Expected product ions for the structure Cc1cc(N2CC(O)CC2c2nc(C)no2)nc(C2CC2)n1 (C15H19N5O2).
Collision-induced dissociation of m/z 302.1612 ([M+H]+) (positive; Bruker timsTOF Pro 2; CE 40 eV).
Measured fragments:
92.050:6 133.076:16[C8H9N2+] 134.084:8[C8H10N2+] 147.080:6 148.100:5 149.107:3 151.087:3 160.087:100[C9H10N3+] 162.104:7[C9H12N3+] 163.111:6 174.103:35[C10H12N3+] 175.111:40 176.083:16[C9H10N3O+] 189.116:7 190.135:13[C11H16N3+] 192.114:6[C10H14N3O+] 200.119:68[C12H14N3+] 218.130:66[C12H16N3O+] 245.141:10 302.162:32[C15H20N5O2+]
CCS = 171.5
